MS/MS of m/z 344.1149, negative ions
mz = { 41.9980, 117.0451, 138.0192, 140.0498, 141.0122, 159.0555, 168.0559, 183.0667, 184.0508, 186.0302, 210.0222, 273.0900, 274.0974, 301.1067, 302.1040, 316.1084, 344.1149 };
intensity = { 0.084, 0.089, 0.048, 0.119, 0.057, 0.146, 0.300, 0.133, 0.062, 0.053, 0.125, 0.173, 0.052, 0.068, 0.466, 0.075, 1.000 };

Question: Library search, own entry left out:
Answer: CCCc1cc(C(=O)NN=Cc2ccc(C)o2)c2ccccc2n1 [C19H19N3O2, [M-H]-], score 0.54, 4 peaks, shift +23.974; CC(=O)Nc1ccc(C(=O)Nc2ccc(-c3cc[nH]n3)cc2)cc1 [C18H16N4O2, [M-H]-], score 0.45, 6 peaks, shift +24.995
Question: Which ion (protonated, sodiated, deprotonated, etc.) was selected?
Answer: [M-H]-
Question: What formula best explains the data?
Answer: C19H15N5O2
Question: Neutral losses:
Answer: C2H2O (ketene) to 302.1040
Question: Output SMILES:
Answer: CC(=O)Nc1cccc(-c2nc(-c3cccc(-c4ccn[nH]4)c3)no2)c1
Question: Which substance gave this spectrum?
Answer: N-(3-{3-[3-(1H-PYRAZOL-5-YL)PHENYL]-1,2,4-OXADIAZOL-5-YL}PHENYL)ACETAMIDE
Question: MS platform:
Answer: Orbitrap ID-X
Question: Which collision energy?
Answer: merged NCE 20/30/60
